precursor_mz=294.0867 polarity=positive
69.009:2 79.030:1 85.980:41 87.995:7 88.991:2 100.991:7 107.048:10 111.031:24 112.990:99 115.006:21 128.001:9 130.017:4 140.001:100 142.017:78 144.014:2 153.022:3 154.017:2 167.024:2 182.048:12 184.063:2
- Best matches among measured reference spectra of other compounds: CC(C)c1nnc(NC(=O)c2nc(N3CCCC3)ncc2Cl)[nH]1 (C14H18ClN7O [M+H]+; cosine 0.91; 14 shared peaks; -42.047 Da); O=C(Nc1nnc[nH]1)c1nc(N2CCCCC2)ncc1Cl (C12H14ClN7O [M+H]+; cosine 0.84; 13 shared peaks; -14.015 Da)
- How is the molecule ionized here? [M+H]+
- what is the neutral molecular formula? C11H12ClN7O
- What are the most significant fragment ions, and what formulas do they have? 182.048 C8H9ClN3+; 142.017 C5H5ClN3+; 140.001 C5H3ClN3+; 130.017 C4H5ClN3+; 128.001 C4H3ClN3+; 115.006 C4H4ClN2+; 112.990 C4H2ClN2+; 111.031 C3H3N4O+
- SMILES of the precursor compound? c1(NC(=O)c2nc(N3CCCC3)ncc2Cl)nnc[nH]1
- MS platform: Bruker timsTOF Pro 2
- Collision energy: 60 eV
- Collision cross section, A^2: 164.4
